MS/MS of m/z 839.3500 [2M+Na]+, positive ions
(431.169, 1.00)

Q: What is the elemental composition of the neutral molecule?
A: C22H24N4O4
Q: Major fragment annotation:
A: 431.169 C22H24N4NaO4+
Q: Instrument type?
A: Bruker timsTOF Pro 2
Q: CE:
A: 20 eV
Q: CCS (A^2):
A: 270.9
